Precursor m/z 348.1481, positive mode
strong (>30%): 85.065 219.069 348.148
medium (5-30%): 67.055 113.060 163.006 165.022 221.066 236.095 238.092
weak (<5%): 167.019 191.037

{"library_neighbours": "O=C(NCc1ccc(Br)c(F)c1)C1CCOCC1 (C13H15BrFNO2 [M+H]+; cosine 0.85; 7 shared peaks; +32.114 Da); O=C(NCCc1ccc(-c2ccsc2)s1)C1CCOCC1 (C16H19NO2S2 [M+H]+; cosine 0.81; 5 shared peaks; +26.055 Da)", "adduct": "[M+H]+", "formula": "C18H22ClN3O2", "smiles": "N1(c2ccc(C#N)c(Cl)c2)CCC(NC(=O)C2CCOCC2)CC1", "instrument": "Bruker timsTOF Pro 2", "collision_energy": "20/40/60 eV combined", "ccs": "189.0"}
